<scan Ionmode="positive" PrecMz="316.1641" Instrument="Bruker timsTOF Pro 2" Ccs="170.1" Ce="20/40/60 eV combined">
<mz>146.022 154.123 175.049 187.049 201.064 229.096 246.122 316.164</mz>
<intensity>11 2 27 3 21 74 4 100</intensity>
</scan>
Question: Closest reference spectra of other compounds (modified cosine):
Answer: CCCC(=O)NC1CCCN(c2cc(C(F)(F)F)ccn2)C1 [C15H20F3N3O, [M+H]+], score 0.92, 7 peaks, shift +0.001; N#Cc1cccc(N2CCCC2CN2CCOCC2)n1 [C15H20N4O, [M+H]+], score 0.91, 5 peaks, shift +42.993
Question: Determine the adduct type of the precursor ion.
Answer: [M+H]+
Question: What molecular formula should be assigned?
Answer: C15H20F3N3O
Question: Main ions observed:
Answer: 246.122 C11H15F3N3+; 229.096 C11H12F3N2+; 201.064 C9H8F3N2+; 175.049 C7H6F3N2+; 146.022 C6H3F3N+
Question: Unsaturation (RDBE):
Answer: 6
Question: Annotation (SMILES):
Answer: CC(C)C(=O)NC1CCCN(c2cc(C(F)(F)F)ccn2)C1
